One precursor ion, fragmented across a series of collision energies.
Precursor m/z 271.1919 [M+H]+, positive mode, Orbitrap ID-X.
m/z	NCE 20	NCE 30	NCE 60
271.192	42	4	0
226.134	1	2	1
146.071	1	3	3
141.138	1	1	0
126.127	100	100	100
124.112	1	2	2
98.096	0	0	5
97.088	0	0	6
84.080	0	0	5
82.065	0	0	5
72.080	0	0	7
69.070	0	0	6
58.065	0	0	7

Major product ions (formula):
126.127 C8H16N+
Anyone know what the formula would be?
C16H22N4
Enter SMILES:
CCN1CCC(CNc2ncnc3ccccc23)CC1
